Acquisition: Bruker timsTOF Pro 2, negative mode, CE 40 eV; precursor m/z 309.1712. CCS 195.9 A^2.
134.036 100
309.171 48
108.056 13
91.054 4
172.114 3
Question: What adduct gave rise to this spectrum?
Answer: [M-H]-
Question: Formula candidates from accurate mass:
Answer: C15H28F2O2S (+2.2 ppm), C18H22N4O (-2.9 ppm), C10H24ClFN8 (-3.8 ppm), C21H26S (+9.5 ppm); 22 CHNOPSFCl formulas within 10 ppm
Question: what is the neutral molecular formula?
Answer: C18H22N4O
Question: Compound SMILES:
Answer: Cc1ccccc1C1CCN(C(=O)Nc2ccnnc2C)CC1
